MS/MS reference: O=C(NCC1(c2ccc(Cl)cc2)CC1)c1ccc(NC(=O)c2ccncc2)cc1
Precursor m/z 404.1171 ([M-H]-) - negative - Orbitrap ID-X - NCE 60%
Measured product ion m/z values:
moderate: [161.0358 [C8H5N2O2-],173.0360 [C9H5N2O2-]]
intense: [41.9983 [CNO-],92.0506 [C6H6N-],118.0300 [C7H4NO-],122.0249,196.0646,252.0783 [C14H10N3O2-]]
